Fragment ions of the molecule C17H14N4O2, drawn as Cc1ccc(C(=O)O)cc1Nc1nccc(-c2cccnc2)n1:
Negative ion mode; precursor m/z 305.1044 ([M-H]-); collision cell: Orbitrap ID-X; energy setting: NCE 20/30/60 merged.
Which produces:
ProductMz,Relative (%)
261.1140,100
305.1032,77
171.0667,40
157.0765,8
131.0609,8
